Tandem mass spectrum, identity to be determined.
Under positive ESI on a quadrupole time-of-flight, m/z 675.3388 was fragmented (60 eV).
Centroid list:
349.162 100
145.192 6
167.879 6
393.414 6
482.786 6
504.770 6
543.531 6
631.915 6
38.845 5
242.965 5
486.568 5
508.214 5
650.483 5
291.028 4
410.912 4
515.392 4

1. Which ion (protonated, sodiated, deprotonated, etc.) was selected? [2M+Na]+
2. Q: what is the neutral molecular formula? C18H22N4O2
3. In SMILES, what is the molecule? COCc1cc(NC(=O)N2CCC(Cc3ccccc3)C2)ncn1
